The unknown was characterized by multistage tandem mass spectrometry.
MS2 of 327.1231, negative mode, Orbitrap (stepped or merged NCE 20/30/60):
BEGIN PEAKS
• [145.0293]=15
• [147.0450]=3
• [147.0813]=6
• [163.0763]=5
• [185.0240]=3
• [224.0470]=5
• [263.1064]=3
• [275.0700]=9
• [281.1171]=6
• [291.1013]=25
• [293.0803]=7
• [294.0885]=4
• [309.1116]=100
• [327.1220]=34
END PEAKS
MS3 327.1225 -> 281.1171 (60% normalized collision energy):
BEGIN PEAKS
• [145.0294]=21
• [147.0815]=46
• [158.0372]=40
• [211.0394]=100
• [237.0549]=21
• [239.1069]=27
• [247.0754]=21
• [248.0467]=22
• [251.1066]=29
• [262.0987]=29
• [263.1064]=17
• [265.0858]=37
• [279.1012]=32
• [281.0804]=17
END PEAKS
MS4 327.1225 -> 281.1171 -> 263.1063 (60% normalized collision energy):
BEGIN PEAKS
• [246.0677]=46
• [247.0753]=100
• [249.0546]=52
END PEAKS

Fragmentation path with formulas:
C19H19O5- -(CH2O2)-> C18H17O3- -(H2O)-> C18H15O2-
{"adduct": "[M-H]-", "formula": "C19H20O5", "class": "Benzenoids > Tetralins", "name": "Panglimycin C", "smiles": "CC1CC(=O)C2=C(CCC3(O)C2C(=O)c2cccc(O)c2C3O)C1"}
